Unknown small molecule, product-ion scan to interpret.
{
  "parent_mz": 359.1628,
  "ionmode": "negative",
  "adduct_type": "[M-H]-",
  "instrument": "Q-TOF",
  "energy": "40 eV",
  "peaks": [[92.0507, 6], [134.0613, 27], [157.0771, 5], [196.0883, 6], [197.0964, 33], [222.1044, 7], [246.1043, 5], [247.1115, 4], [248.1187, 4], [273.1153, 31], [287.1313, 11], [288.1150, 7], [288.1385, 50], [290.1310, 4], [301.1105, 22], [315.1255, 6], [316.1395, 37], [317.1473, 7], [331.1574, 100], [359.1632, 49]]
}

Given [M-H]-, one obtains M = 359.1628 + 1.0073 = 360.1701 Da.
At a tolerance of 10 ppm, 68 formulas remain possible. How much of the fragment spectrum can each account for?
C20H20N6O +0.6 ppm, 88%
C12H24N8O3S +2.4 ppm, 88%
C15H20F4N6 +4.2 ppm, 85%
Rather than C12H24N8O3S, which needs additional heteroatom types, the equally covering C20H20N6O is selected (+0.6 ppm, RDBE 14).
Top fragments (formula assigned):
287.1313 C18H15N4-, loss of C2H4N2O
273.1153 C17H13N4-, loss of C3H6N2O
196.0883 C12H10N3-, loss of C8H9N3O
134.0613 C8H8NO-, loss of C12H11N5
92.0507 C6H6N-, loss of C14H13N5O
Substructures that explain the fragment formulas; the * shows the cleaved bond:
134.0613 *c1ccc(NC(C)=O)cc1
Formula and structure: C20H20N6O; c1(C)cc(C)nc2nn3c(Nc4ccc(NC(C)=O)cc4)cc(C)nc3c12
